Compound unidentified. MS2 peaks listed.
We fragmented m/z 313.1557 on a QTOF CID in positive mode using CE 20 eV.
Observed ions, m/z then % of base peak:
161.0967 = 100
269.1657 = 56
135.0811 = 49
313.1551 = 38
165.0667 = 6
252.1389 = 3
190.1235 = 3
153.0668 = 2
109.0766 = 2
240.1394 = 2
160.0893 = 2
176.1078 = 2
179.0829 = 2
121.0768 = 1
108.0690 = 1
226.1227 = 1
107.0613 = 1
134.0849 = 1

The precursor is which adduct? [M+H]+. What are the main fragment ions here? 269.1657 C17H21N2O+, 165.0667 C8H9N2O2+, 161.0967 C11H13O+, 135.0811 C9H11O+. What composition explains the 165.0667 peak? C8H9N2O2+. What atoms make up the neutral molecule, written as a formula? C18H20N2O3. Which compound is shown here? 2-(7-methoxy-2,3,4,5-tetrahydro-1H-2-benzazepin-2-yl)-2-(pyridin-3-yl)acetic acid. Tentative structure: COc1ccc2c(c1)CCCN(C(C(=O)O)c1cccnc1)C2.
